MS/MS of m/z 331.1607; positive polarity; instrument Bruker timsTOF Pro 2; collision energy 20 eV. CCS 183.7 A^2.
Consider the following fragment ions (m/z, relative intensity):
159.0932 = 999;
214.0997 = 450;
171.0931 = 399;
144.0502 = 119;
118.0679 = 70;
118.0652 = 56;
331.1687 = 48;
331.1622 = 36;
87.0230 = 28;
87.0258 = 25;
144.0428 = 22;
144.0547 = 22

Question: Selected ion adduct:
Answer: [M+H]+
Question: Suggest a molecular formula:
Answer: C17H22N4OS
Question: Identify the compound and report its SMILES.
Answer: CN(C(=O)NCc1cn(C)nc1-c1ccccc1)C1CCSC1
